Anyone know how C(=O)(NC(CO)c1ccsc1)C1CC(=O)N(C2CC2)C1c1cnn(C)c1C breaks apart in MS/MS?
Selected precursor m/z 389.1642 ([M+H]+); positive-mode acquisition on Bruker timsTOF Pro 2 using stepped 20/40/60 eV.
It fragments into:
strong (>30%): 124.077 [C7H10NO+] 135.092 [C8H11N2+] 246.124 [C13H16N3O2+]
medium (5-30%): 96.081 [C6H10N+] 133.076 [C8H9N2+] 161.072 [C9H9N2O+] 164.119 [C9H14N3+] 178.098 [C9H12N3O+] 206.093 [C10H12N3O2+] 218.129 [C12H16N3O+] 220.145 [C12H18N3O+] 293.096 [C14H17N2O3S+]
Collision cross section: 192.1
